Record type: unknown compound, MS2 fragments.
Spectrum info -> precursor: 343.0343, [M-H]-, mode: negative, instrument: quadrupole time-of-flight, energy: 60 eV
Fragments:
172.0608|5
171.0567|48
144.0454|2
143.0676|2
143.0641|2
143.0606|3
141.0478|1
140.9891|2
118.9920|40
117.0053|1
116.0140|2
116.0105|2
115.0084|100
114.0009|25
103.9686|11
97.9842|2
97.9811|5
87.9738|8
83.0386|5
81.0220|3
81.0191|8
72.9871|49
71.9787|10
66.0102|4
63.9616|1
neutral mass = 344.0413
precursor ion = C12H12FN4O3S2-
fragments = 115.0084 C2H3N4S-; 97.9811 C2N3S-
formula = C12H13FN4O3S2
rdbe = 8
groups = amide, aniline nitrogen, sulfonamide, benzene ring, aryl fluoride
smiles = CC(C(=O)Nc1nnc(NS(C)(=O)=O)s1)c1ccccc1F
